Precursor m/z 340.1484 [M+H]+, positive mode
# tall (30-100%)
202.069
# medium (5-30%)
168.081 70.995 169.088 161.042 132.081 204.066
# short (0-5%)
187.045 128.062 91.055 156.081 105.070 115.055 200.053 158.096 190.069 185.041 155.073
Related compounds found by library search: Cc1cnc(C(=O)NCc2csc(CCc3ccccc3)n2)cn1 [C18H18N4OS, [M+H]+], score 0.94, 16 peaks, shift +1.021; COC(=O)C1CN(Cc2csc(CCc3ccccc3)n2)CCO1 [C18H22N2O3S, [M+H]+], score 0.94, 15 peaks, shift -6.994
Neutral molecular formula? C19H21N3OS
Propose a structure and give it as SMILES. N#CC1(C(=O)NCc2csc(CCc3ccccc3)n2)CCCC1
Instrument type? Bruker timsTOF Pro 2
Which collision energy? 40 eV
Collision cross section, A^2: 182.6
